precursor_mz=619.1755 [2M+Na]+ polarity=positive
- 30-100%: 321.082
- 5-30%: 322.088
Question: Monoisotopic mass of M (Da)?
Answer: 298.0929
Question: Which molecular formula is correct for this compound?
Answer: C14H13F3N2O2
Question: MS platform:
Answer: Bruker timsTOF Pro 2
Question: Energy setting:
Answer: 20 eV
Question: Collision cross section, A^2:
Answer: 221.9
